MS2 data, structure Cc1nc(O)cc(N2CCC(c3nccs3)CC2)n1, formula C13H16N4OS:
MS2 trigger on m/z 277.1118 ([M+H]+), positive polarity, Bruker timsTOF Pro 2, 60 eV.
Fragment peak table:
-----
124.0220|100.0
136.0224|86.2
123.0144|83.2
137.0297|55.8
152.0537|47.2
82.0660|41.0
86.0069|40.3
98.0067|37.1
138.0373|33.7
150.0378|18.7
80.0502|15.9
99.0141|14.4
118.0659|13.7
112.0222|12.7
126.0372|10.5
-----
